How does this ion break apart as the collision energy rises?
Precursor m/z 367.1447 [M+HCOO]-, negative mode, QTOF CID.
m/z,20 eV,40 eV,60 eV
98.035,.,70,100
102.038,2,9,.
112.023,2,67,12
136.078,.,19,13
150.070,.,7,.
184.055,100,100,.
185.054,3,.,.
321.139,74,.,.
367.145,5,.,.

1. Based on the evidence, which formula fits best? C15H22N4O2S
2. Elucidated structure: C(C)c1cnc(CNC(=O)NC23CCCCC2NC(=O)C3)s1
